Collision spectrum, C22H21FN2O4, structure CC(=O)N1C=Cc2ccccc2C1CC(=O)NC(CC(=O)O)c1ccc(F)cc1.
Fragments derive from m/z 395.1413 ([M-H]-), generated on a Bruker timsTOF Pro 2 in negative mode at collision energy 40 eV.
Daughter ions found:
95.030	4	C6H4F-
100.041	34	C4H6NO2-
121.046	76	C8H6F-
142.065	5	C10H8N-
144.046	5
144.080	11
160.076	60	C10H10NO-
165.036	23	C9H6FO2-
170.060	6	C11H8NO-
182.062	100	C9H9FNO2-
187.088	35	C11H11N2O-
212.071	4	C13H10NO2-
224.075	4	C11H11FNO3-
229.101	2
282.133	4	C18H17FNO-
395.144	4	C22H20FN2O4-
CCS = 269.7
